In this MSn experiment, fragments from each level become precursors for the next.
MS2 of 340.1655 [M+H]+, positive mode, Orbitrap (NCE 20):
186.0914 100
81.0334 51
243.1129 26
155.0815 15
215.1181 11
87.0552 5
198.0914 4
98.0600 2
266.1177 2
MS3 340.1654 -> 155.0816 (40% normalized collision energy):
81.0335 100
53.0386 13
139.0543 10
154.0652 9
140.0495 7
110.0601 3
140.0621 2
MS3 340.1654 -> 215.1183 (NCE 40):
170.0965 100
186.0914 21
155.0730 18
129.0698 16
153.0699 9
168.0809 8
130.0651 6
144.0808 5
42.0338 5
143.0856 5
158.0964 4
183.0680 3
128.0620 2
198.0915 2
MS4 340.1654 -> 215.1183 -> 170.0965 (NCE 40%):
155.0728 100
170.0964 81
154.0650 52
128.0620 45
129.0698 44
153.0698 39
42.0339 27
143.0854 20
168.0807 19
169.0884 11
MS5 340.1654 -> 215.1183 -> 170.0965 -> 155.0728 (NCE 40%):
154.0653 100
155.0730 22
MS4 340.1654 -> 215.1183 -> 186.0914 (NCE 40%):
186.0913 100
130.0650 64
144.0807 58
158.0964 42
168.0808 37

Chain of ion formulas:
C19H22N3O3+ -(C12H11NO)-> C7H11N2O2+
C19H22N3O3+ -(C6H7NO2)-> C13H15N2O+ -(CH3NO)-> C12H12N+ -(CH3)-> C11H9N+
C19H22N3O3+ -(C6H7NO2)-> C13H15N2O+ -(CH3N)-> C12H12NO+
Question: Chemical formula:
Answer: C19H21N3O3
Question: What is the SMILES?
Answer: O=C(CCCc1c[nH]c2ccccc12)NCC(=O)NCc1ccco1
